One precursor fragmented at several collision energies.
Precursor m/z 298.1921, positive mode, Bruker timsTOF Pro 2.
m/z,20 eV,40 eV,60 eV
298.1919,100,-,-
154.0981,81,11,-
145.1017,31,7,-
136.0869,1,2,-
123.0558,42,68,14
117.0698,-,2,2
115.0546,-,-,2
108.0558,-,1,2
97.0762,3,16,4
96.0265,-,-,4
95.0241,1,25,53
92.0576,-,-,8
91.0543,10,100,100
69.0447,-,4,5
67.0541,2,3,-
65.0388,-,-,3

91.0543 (C7H7+) becomes the base peak at high energy, while 298.1919 (C18H24N3O+) holds that role at low energy.
Identify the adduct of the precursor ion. [M+H]+
What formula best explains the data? C18H23N3O
Structure, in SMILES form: CCn1cc(C(=O)N(C)C2CCCC2c2ccccc2)cn1
Substance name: 1-ethyl-N-methyl-N-(2-phenylcyclopentyl)-1H-pyrazole-4-carboxamide
